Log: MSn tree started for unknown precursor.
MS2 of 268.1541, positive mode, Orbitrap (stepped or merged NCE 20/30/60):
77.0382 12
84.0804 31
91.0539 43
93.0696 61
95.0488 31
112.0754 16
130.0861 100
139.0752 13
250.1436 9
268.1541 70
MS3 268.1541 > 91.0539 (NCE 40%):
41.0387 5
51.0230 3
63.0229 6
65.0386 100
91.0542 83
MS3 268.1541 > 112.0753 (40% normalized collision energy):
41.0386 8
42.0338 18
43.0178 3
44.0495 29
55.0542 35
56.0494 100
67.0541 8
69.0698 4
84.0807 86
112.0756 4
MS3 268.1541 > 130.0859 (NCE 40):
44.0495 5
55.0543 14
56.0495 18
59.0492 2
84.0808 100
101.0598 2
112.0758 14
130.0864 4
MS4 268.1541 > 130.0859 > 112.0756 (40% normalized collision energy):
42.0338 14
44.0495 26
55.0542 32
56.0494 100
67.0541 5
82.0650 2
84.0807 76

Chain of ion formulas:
C14H22NO4+ -(C7H15NO4)-> C7H7+
C14H22NO4+ -(C8H12O3)-> C6H10NO+
C14H22NO4+ -(C8H10O2)-> C6H12NO2+ -(H2O)-> C6H10NO+
ADDUCT	[M+H]+
FORMULA	C14H21NO4
SMILES	O=C(O)C1CCCN(C(=O)C2CC23CCOCC3)C1
